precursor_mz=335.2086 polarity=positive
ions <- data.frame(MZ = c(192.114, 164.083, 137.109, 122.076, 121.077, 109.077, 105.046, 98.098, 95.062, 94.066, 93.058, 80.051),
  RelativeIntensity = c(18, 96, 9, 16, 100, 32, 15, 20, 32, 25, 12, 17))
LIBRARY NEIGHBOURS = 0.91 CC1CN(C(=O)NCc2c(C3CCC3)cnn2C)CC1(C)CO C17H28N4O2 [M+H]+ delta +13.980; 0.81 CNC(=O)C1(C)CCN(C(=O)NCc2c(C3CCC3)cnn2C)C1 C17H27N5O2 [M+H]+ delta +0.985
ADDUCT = [M+H]+
NEUTRAL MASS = 334.2005
CANDIDATE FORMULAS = C14H27FN4O4 (-0.9 ppm), C17H26N4O3 (+2.5 ppm), C15H28F2N4S (+3.1 ppm), C12H27ClN8O (+5.1 ppm), C12H24F2N8O (-8.3 ppm); 20 CHNOPSFCl formulas within 10 ppm
FORMULA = C17H26N4O3
SMILES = CC1CC(C(=O)O)CN(C(=O)NCc2c(C3CCC3)cnn2C)C1
INSTRUMENT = Bruker timsTOF Pro 2
COLLISION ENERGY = 60 eV
CCS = 182.1
